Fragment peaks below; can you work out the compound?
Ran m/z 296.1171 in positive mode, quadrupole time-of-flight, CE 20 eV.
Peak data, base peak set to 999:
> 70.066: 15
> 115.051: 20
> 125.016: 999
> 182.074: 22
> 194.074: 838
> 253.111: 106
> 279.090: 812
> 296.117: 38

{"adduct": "[M+H]+", "neutral_losses": "H3N (ammonia) to 279.090; CHNO (isocyanic acid) to 253.111", "formula": "C14H18ClN3O2", "smiles": "NC(=O)NC(=O)CCN(Cc1ccc(Cl)cc1)C1CC1"}
